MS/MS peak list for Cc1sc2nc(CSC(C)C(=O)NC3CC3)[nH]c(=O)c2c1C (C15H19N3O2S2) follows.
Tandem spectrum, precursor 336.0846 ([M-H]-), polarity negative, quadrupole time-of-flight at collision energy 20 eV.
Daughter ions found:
tall [over 30%]: [193.044]
medium [5 to 30%]: [336.084 / 302.096 / 224.008]
Collision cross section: 180.6
